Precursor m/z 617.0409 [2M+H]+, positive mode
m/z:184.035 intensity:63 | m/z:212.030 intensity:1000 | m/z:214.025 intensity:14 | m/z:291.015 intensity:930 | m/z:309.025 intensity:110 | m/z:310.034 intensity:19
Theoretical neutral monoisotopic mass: 308.0177. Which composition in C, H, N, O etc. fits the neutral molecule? C14H12O4S2. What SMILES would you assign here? CS(=O)(=O)c1ccc(Sc2ccccc2C(=O)O)cc1. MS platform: Bruker timsTOF Pro 2. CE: stepped 20/40/60 eV. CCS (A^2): 217.0.
